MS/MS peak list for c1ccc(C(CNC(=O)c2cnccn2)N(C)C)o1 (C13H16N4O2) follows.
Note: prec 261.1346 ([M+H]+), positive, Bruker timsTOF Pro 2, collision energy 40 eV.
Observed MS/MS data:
**Big peaks** 79.0294; 198.0668
**Mid-size peaks** 80.0500; 81.0340; 93.0342; 107.0245; 109.0524; 170.0723
**Small peaks** 65.0394; 81.0580; 83.0498; 171.0576
Collision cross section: 156.7
